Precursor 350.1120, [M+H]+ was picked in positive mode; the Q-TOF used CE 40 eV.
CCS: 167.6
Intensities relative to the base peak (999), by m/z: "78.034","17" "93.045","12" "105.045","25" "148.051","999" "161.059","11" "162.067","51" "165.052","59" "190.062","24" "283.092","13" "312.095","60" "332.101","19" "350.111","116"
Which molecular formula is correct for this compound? C17H14F3N3O2
functional_groups: alcohol; benzene ring; pyridine; pyrimidine; trifluoromethyl
Report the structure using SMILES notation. O=c1c2ccncc2ncn1CC(O)Cc1ccc(C(F)(F)F)cc1
